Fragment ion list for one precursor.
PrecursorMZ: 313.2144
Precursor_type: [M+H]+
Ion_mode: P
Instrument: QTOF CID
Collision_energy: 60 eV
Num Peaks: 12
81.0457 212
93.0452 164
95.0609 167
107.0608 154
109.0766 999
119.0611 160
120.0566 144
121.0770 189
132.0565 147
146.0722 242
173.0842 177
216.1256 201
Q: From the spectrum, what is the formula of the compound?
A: C17H24N6
Q: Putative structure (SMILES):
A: Cc1cc(C)n(-c2cncc(N3CCN(CC4CC4)CC3)n2)n1
